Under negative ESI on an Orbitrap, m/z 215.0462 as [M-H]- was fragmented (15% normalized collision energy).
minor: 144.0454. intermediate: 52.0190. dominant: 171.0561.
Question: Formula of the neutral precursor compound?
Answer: C11H8N2O3
Question: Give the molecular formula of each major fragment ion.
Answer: 171.0561 C10H7N2O-
Question: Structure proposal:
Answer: O=C(O)c1ccc(=O)n(-c2ccccc2)n1
